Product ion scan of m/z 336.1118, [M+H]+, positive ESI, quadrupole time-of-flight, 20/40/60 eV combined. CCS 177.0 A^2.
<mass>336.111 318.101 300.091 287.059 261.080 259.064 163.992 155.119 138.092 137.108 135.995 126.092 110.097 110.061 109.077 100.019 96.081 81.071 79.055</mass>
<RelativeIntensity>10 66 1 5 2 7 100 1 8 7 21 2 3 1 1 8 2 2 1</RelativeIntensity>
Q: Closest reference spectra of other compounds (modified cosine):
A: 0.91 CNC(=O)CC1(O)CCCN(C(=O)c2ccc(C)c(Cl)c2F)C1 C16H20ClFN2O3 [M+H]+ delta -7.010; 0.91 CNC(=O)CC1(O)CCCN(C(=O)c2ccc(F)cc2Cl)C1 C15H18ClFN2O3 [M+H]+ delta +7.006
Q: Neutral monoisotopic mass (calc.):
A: 335.1037
Q: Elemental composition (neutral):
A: C16H18ClN3O3
Q: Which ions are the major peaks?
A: 318.101 C16H17ClN3O2+; 163.992 C8H3ClNO+; 138.092 C8H12NO+; 135.995 C7H3ClN+; 100.019 C7H2N+
Q: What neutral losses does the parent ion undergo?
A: H2O (water) to 318.101
Q: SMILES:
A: CNC(=O)CC1(O)CCCN(C(=O)c2cc(C#N)ccc2Cl)C1
Q: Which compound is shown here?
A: 2-[1-(2-chloro-5-cyanobenzoyl)-3-hydroxypiperidin-3-yl]-N-methylacetamide
